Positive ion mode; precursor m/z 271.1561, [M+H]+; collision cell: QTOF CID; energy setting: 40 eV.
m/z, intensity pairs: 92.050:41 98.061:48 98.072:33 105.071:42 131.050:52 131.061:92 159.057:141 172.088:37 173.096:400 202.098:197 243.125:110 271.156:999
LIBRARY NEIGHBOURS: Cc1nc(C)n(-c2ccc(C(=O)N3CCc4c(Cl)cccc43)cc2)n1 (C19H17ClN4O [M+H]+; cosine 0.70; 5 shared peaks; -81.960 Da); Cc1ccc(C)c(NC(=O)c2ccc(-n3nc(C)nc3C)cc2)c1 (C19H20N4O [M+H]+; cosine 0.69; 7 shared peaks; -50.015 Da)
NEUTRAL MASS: 270.1481
FORMULA: C15H18N4O
NEUTRAL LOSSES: C2H4 (ethylene) to 243.125
SMILES: Cc1nc(C)n(-c2ccc(C(=O)N3CCCC3)cc2)n1
